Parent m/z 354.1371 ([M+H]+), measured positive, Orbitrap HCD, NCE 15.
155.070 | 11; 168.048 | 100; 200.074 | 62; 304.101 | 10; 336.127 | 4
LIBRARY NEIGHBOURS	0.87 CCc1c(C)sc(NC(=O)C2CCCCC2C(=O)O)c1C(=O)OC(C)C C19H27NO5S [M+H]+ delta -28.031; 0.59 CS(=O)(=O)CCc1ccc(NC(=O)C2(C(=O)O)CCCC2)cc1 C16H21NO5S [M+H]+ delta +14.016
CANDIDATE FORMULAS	C17H23NO5S (+0.4 ppm), C11H21F5N3O2P (+1.9 ppm), C12H18F3N5O4 (-3.6 ppm); 35 CHNOPSFCl formulas within 5 ppm
FORMULA	C17H23NO5S
FRAGMENTS	336.127 C17H22NO4S+; 304.101 C16H18NO3S+; 200.074 C9H14NO2S+; 168.048 C8H10NOS+; 155.070 C8H11O3+
NEUTRAL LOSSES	H2O (water) to 336.127
RDBE	7
CLASS	Thiophenes / Thiophene carboxylic acids and derivatives
SMILES	CCCc1cc(C(=O)OC)c(NC(=O)C2CCCCC2C(=O)O)s1
